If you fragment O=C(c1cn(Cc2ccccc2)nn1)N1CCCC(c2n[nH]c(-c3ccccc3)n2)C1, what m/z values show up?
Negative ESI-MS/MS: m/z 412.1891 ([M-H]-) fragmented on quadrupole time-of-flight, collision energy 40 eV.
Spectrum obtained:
<MZ>170.0726 183.0803 196.0885 197.0833 208.0752 223.0986 225.1150 227.1307 250.1099 292.1203</MZ>
<intensity>12 8 3 3 2 3 100 39 2 2</intensity>
CCS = 199.7
